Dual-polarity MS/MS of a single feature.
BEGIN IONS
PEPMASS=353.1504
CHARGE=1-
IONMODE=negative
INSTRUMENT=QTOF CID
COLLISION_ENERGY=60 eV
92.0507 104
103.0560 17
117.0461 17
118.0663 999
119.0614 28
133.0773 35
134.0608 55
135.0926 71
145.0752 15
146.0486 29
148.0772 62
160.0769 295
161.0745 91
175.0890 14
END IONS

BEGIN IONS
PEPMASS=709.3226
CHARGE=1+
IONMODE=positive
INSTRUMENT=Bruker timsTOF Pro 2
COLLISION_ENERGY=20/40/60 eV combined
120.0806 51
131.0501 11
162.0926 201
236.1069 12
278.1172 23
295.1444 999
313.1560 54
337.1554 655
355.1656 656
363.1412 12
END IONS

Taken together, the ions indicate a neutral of 354.1577 from 353.1504 as [M-H]-; 354.1577 from 709.3226 as [2M+H]+.
Q: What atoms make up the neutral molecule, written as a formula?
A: C20H22N2O4
Q: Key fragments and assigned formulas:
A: from the [2M+H]+ precursor, 355.1656 C20H23N2O4+; 337.1554 C20H21N2O3+; 313.1560 C18H21N2O3+; 295.1444 C18H19N2O2+; 162.0926 C10H12NO+
Q: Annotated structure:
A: CC(=O)Nc1cccc(C(C)NC(=O)CCc2ccc(C(=O)O)cc2)c1
